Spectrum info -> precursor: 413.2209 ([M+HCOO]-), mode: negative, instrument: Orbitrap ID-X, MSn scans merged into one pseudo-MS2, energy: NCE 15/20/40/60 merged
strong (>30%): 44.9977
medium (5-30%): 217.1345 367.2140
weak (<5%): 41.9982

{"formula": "C21H28N4O2", "precursor_ion": "C22H29N4O4-", "smiles": "C(=O)(NC1CCN(C(=O)c2cnn(C(C)(C)C)c2)CC1)c1ccccc1C"}
